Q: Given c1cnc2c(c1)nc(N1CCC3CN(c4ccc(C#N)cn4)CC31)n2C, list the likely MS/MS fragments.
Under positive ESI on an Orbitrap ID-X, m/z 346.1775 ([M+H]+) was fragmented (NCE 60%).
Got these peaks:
data = [(198.103, 100, "C12H12N3+"), (170.071, 55, "C10H8N3+"), (161.082, 49, "C8H9N4+"), (79.054, 38, "C6H7+"), (132.056, 26, "C7H6N3+"), (120.056, 24, "C6H6N3+"), (149.082, 23, "C7H9N4+"), (227.129, 20, "C13H15N4+"), (148.074, 14, "C7H8N4+"), (67.054, 12, "C5H7+"), (134.071, 10, "C7H8N3+"), (172.087, 9, "C10H10N3+")]
